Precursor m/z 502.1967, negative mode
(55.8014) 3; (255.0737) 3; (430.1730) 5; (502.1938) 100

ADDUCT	[M-H]-
NEUTRAL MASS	503.2032
CANDIDATE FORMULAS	C15H34ClN9O6S (-0.3 ppm), C26H28F3N3O4 (+1.6 ppm), C22H33ClF2N5O2P (+2.2 ppm), C13H30F5N9O4S (-4.3 ppm), C19H25F4N9O3 (+4.6 ppm); 140 CHNOPSFCl formulas within 5 ppm
FORMULA	C26H28F3N3O4
SMILES	CCCC(Oc1cc(C)c(-n2cc(C(F)(F)F)cn2)c(C)c1)c1ccc(C(=O)NCCC(=O)O)cc1
NAME	glucagon receptor antagonists-4
INSTRUMENT	Orbitrap ID-X
COLLISION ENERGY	NCE 20
